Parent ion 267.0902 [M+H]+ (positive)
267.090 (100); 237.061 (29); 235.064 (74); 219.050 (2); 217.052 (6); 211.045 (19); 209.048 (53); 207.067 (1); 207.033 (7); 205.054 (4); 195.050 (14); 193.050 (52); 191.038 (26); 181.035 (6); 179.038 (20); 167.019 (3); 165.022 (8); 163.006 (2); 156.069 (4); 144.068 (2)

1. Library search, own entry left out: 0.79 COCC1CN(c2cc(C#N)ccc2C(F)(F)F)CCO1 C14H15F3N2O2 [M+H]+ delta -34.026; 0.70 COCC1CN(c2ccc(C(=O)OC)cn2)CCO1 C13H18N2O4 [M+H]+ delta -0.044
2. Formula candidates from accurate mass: C6H15ClN8S (+0.1 ppm), C10H16ClFN2O3 (-1.6 ppm), C13H15ClN2O2 (+2.7 ppm), C16H11FN2O (-9.8 ppm); 27 CHNOPSFCl formulas within 10 ppm
3. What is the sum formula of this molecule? C13H15ClN2O2
4. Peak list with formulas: 235.064 C12H12ClN2O+, 209.048 C10H10ClN2O+, 191.038 C10H8ClN2+
5. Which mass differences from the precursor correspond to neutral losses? CH4O (methanol) to 235.064
6. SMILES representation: C1C(COC)OCCN1c1ccc(C#N)c(Cl)c1
7. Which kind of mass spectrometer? Bruker timsTOF Pro 2
8. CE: 20 eV
9. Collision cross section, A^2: 160.7
